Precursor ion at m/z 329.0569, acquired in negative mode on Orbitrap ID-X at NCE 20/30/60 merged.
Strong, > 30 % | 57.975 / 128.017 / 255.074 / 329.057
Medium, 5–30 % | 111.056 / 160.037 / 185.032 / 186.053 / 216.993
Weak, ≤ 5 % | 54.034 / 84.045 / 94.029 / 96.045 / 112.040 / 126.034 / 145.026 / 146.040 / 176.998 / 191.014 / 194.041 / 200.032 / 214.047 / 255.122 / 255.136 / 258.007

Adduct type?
[M-H]-
Fragment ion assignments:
186.053 C9H7F3N-, 160.037 C7H5F3N-, 128.017 C5H6NOS-, 96.045 C5H6NO-, 57.975 CNS-
Give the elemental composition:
C14H13F3N2O2S
Moieties:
amide, thioether, benzene ring, trifluoromethyl
Structure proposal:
C(F)(F)(F)c1cccc(NC(=O)CSc2nc(C)c(C)o2)c1
